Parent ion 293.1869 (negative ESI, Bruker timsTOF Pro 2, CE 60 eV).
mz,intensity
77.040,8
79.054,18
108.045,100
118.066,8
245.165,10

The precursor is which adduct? [M-H]-
Peak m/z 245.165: C15H21N2O-
For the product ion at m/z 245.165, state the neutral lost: CH4O2
From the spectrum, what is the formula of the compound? C16H26N2O3
What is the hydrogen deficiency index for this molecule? 5
Assigned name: 1-({[(1r,4r)-4-(aminomethyl)cyclohexyl]methyl}carbamoyl)cyclohex-3-ene-1-carboxylic acid
Propose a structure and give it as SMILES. NCC1CCC(CNC(=O)C2(C(=O)O)CC=CCC2)CC1
